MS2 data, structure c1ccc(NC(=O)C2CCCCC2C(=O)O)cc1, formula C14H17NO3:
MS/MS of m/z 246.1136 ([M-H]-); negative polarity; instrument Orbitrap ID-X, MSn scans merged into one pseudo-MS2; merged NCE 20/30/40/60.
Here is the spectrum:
HIGH [> 30 %]: m/z 92.050 109.066 153.055 200.108 202.123 246.113
MID [5–30 %]: m/z 41.998 172.076 228.102
LOW [≤ 5 %]: m/z 67.019 125.061 144.082
